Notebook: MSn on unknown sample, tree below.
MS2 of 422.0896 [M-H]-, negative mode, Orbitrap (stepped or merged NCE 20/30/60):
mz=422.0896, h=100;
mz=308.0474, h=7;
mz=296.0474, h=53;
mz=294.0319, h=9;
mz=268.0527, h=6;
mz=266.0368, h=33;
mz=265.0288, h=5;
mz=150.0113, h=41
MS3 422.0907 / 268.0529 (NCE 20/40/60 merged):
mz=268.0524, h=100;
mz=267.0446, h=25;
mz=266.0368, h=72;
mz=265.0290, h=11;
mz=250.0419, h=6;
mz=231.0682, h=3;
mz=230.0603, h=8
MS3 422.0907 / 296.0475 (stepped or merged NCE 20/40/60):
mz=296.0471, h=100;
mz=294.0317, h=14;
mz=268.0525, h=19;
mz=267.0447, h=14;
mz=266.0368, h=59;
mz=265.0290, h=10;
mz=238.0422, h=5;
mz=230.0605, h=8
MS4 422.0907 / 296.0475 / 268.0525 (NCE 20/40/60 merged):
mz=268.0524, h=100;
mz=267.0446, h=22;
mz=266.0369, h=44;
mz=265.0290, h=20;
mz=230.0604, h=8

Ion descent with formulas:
C22H17ClN3O4-, minus C6H6N2O3 gives C16H11ClNO-
C22H17ClN3O4-, minus C5H6N2O2 gives C17H11ClNO2-, minus CO gives C16H11ClNO-
Formula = C22H18ClN3O4
Smiles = CN1CC(=O)N2C(Cc3cc4c(cc3C2c2c[nH]c3ccc(Cl)cc23)OCO4)C1=O
